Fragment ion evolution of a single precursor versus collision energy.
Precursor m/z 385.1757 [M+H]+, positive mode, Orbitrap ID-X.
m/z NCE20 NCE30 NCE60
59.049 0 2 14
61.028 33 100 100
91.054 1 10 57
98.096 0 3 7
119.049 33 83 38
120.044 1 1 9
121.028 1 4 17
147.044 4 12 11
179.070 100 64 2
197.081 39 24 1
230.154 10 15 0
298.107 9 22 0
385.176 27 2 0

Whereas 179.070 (C10H11O3+) is the most intense fragment under gentle conditions, 61.028 (C2H5O2+) prevails under harsh ones.
Question: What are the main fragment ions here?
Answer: 298.107 C17H16NO4+, 179.070 C10H11O3+, 147.044 C9H7O2+, 121.028 C7H5O2+, 119.049 C8H7O+, 91.054 C7H7+, 61.028 C2H5O2+, 59.049 C3H7O+
Question: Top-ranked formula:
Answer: C21H24N2O5
Question: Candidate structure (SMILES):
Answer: COCCOc1ccccc1C(=O)Nc1ccc(C(=O)N2CCOCC2)cc1
